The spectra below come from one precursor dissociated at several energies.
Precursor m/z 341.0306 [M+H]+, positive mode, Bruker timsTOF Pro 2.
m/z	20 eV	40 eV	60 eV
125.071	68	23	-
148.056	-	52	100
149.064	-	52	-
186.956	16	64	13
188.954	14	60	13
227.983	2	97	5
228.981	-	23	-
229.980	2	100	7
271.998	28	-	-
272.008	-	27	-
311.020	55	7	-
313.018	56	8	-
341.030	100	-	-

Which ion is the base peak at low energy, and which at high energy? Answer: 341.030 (C14H15BrFN2O2+) and 148.056 (C9H7FN+), respectively.
{"fragments": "311.020 C13H13BrFN2O+, 272.008 C11H12BrFNO+, 227.983 C9H8BrFN+, 186.956 C7H5BrF+, 149.064 C9H8FN+, 148.056 C9H7FN+, 125.071 C6H9N2O+", "formula": "C14H14BrFN2O2", "smiles": "Fc1ccc(C2CN(Cc3ccon3)CCO2)cc1Br"}
